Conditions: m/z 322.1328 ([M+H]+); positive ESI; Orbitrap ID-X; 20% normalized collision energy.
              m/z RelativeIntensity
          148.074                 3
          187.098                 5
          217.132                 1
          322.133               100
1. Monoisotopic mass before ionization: 321.1259
2. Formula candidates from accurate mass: C14H19N5O2S (-1.3 ppm), C9H20ClN9S (+1.3 ppm), C10H22ClF2N3O4 (-3.6 ppm); 22 CHNOPSFCl formulas within 5 ppm
3. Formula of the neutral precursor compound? C14H19N5O2S
4. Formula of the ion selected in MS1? C14H20N5O2S+
